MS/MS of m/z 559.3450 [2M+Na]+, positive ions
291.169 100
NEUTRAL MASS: 268.1787
FORMULA: C14H24N2O3
FRAGMENTS: 291.169 C14H24N2NaO3+
INSTRUMENT: Bruker timsTOF Pro 2
COLLISION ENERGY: 20 eV
CCS: 227.6
